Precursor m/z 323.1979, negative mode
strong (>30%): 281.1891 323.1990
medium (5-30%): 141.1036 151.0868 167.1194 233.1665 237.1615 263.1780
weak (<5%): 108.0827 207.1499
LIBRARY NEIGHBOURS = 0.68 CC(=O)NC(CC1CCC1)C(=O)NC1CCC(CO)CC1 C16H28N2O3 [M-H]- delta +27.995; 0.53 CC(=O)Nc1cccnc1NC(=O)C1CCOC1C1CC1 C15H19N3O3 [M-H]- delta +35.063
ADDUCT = [M-H]-
FORMULA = C17H28N2O4
PRECURSOR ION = C17H27N2O4-
FRAGMENTS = 281.1891 C15H25N2O3-; 263.1780 C15H23N2O2-; 237.1615 C13H21N2O2-; 167.1194 C9H15N2O-; 141.1036 C7H13N2O-
NAME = 1-acetamido-N-[(1R,3R)-3-hydroxy-7-oxaspiro[3.5]nonan-1-yl]cyclohexane-1-carboxamide
SMILES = CC(=O)NC1(C(=O)NC2CC(O)C23CCOCC3)CCCCC1
INSTRUMENT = Bruker timsTOF Pro 2
COLLISION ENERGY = 20/40/60 eV combined
CCS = 179.5
